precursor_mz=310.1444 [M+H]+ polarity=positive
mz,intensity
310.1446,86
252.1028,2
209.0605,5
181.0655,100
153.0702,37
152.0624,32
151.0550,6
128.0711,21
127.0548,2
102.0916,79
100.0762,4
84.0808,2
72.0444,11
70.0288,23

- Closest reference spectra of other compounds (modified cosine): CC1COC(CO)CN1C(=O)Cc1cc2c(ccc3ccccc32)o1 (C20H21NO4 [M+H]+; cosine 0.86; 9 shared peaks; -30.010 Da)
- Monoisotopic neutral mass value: 309.1365
- Formulas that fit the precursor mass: C19H19NO3 (+2.0 ppm), C17H21F2NS (+2.7 ppm), C12H16FN7O2 (+7.0 ppm), C14H25F2NS2 (-8.2 ppm); 32 CHNOPSFCl formulas within 10 ppm
- Formula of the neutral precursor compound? C19H19NO3
- State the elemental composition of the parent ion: C19H20NO3+
- Motif-indicating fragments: 100.0762 = methylene-morpholinium
- 2D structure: CC1COCCN1C(=O)Cc1coc2ccc3ccccc3c12
- Instrument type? Bruker timsTOF Pro 2
- CE: 20/40/60 eV combined
- Collision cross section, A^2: 170.5
